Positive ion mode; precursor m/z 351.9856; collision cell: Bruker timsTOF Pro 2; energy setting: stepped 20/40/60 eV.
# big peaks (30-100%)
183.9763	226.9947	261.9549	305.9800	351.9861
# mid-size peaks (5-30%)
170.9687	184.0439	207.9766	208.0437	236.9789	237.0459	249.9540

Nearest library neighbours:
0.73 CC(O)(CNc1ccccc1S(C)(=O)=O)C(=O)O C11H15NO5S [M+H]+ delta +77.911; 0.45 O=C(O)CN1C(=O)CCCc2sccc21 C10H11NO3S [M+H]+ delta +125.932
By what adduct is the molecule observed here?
[M+H]+
State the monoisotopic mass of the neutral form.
350.9776
Formula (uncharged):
C11H14BrNO5S
Composition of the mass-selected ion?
C11H15BrNO5S+
Determine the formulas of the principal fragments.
305.9800 C10H13BrNO3S+, 261.9549 C8H9BrNO2S+, 237.0459 C11H11NO3S+, 183.9763 C7H7BrN+, 170.9687 C6H6BrN+
Structure, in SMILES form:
CC(O)(CNc1c(Br)cccc1S(C)(=O)=O)C(=O)O
